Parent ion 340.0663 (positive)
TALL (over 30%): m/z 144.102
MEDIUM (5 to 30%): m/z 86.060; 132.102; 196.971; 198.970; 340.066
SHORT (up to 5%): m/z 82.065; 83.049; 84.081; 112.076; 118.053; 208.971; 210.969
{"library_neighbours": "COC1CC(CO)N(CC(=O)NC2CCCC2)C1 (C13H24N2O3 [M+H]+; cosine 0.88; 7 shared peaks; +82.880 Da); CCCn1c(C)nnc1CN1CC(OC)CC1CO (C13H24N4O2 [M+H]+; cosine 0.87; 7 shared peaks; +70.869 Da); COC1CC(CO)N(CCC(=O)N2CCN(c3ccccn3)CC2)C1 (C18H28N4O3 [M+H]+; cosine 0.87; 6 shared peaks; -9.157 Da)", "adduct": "[M+H]+", "neutral_mass": "339.0582", "formula": "C14H18BrN3O2", "smiles": "COC1CC(CO)N(Cc2nc3cc(Br)ccc3[nH]2)C1", "instrument": "Bruker timsTOF Pro 2", "collision_energy": "stepped 20/40/60 eV", "ccs": "170.7"}
